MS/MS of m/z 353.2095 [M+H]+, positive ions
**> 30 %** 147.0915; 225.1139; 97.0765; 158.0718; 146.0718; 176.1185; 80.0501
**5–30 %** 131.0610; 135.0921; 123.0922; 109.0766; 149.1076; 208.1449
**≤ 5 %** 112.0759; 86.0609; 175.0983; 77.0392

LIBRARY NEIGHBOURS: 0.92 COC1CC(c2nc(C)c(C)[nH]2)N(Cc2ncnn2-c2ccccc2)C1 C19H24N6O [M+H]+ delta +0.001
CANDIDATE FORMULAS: C19H24N6O (+3.0 ppm), C15H29FN2O6 (+3.6 ppm), C21H30F2S (-4.0 ppm), C11H28N8O3S (+4.9 ppm), C17H34FO2PS (+6.0 ppm); 36 CHNOPSFCl formulas within 10 ppm
FORMULA: C19H24N6O
PRECURSOR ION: C19H25N6O+
FRAGMENTS: 225.1139 C13H13N4+; 176.1185 C10H14N3+; 158.0718 C9H8N3+; 147.0915 C9H11N2+; 146.0718 C8H8N3+; 131.0610 C8H7N2+; 97.0765 C5H9N2+; 80.0501 C5H6N+
SMILES: c1(C)[nH]c(C2CC(OC)CN2Cc2nncn2-c2ccccc2)nc1C
INSTRUMENT: Bruker timsTOF Pro 2
COLLISION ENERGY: 40 eV
CCS: 186.9
